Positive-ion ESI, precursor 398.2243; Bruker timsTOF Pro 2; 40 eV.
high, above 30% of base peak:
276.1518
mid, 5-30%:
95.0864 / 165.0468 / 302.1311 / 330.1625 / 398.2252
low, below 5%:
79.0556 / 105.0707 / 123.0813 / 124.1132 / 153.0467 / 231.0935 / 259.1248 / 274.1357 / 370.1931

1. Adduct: [M+H]+
2. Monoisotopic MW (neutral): 397.2166
3. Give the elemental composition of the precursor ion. C23H29FN3O2+
4. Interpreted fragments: 330.1625 C18H21FN3O2+, 302.1311 C16H17FN3O2+, 276.1518 C15H19FN3O+, 274.1357 C15H17FN3O+, 165.0468 C8H6FN2O+, 95.0864 C7H11+
5. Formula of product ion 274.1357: C15H17FN3O+
6. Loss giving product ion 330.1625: C5H8
7. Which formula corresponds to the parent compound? C23H28FN3O2
8. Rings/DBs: 11
9. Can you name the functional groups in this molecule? amide; aniline nitrogen; benzene ring; piperidine; pyrrolidine; aryl fluoride
10. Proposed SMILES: O=C(C1CC1C1CCC1)N1CCC2(CC1)CCN(c1nc3cc(F)ccc3o1)C2
